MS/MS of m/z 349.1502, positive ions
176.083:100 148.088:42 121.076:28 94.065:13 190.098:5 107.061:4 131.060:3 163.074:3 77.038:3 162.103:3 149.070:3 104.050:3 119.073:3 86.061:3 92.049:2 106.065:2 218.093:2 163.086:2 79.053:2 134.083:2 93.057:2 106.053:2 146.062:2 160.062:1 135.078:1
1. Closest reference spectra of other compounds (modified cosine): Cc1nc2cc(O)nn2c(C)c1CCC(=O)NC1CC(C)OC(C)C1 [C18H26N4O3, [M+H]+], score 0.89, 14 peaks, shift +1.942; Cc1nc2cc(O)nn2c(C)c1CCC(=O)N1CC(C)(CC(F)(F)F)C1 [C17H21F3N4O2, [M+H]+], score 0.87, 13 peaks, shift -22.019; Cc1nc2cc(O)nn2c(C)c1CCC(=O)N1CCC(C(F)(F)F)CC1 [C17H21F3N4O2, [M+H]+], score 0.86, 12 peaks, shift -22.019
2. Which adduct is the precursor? [M+H]+
3. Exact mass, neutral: 348.1434
4. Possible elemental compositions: C16H20N4O5 (-1.3 ppm), C15H24O9 (+2.6 ppm), C10H25ClN4O7 (+5.0 ppm), C16H29ClN2S2 (-9.0 ppm); 68 CHNOPSFCl formulas within 10 ppm
5. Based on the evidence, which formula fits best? C16H20N4O5
6. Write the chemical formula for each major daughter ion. 190.098 C10H12N3O+, 176.083 C9H10N3O+, 162.103 C9H12N3+, 148.088 C8H10N3+, 131.060 C8H7N2+, 94.065 C6H8N+
7. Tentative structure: Cc1nc2cc(O)nn2c(C)c1CCC(=O)N1CCOC(C(=O)O)C1
8. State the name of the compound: 4-(3-{2-hydroxy-5,7-dimethylpyrazolo[1,5-a]pyrimidin-6-yl}propanoyl)morpholine-2-carboxylic acid
9. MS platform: Bruker timsTOF Pro 2
10. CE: 60 eV
11. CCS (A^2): 173.1
